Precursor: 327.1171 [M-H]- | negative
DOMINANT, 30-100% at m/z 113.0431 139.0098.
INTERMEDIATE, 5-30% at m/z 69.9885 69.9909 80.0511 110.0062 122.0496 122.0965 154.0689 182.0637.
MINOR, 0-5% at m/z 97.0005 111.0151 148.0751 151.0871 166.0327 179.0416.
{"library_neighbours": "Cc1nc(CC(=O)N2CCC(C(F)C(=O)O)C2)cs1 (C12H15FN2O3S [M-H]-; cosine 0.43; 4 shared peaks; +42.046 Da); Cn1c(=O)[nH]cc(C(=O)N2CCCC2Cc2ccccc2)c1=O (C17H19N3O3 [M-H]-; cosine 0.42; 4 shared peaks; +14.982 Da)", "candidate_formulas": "C14H23ClF2O4 (-2.8 ppm), C15H21FN2O3S (-4.0 ppm), C14H21F4O2P (+8.7 ppm); 60 CHNOPSFCl formulas within 10 ppm", "formula": "C15H21FN2O3S", "smiles": "Cc1nc(CC(C)C)c(C(=O)N2CCC(CF)(C(=O)O)C2)s1", "instrument": "Bruker timsTOF Pro 2", "collision_energy": "60 eV", "ccs": "178.9"}
